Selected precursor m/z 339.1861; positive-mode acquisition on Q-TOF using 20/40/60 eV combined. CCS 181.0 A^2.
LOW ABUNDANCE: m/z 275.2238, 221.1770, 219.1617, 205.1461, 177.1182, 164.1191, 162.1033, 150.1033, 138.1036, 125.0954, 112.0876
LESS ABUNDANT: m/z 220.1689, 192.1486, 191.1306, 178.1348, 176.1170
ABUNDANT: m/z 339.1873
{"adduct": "[M+H]+", "candidate_formulas": "C14H20F2N8 (+2.7 ppm), C16H26N4O2S (+3.5 ppm), C14H28FN2O4P (+5.2 ppm), C13H24F2N4O4 (+6.7 ppm); 33 CHNOPSFCl formulas within 10 ppm", "formula": "C16H26N4O2S", "rdbe": "6", "smiles": "C1(C2CC2)CN(S(=O)(=O)CCC=C)CC1c1nc(C(C)C)n[nH]1"}
